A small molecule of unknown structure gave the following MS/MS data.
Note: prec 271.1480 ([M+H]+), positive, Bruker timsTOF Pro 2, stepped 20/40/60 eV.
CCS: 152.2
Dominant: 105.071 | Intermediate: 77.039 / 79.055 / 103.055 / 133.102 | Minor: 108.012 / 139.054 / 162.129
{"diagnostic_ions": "77.039 = phenyl", "formula": "C13H22N2O2S", "groups": "sulfonamide, benzene ring", "smiles": "N(C)(C)S(=O)(=O)N(C)C(C)Cc1ccc(C)cc1"}
